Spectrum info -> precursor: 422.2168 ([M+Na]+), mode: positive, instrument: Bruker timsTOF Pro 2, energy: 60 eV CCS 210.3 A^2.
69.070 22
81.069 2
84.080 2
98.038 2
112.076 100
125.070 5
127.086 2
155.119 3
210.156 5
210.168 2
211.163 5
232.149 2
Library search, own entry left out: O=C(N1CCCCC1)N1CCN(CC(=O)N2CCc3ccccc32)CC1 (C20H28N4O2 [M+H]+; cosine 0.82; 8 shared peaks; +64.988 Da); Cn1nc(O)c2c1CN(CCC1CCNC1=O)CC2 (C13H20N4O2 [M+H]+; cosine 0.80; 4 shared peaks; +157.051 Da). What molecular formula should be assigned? C21H29N5O3. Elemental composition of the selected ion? C21H29N5NaO3+. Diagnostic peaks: 84.080 = tetrahydropyridinium (piperidine type). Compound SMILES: COc1cc(-c2noc(CN3CCN(C(=O)N4CCCCC4)CC3)n2)ccc1C.
